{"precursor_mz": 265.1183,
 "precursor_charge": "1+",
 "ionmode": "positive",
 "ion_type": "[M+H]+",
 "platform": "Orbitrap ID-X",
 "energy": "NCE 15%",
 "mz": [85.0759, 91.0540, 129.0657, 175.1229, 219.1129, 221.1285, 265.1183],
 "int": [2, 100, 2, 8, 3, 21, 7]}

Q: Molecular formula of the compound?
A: C13H16N2O4
Q: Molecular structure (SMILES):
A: O=C(O)C1CN(C(=O)OCc2ccccc2)CCN1
